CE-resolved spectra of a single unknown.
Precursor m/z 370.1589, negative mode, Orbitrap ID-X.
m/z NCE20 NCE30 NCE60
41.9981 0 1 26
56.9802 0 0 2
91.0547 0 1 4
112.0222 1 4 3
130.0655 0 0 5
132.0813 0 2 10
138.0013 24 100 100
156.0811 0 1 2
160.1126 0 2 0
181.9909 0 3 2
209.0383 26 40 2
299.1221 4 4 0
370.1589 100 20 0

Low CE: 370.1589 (C20H24N3O2S-) most intense. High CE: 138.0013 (C6H4NOS-) most intense.
adduct	[M-H]-
fragments	209.0383 C9H9N2O2S-; 138.0013 C6H4NOS-; 132.0813 C9H10N-; 41.9981 CNO-
formula	C20H25N3O2S
smiles	C1(c2cccc(C)c2)CCCN1C(=O)Nc1cc(C(=O)NCC)sc1C
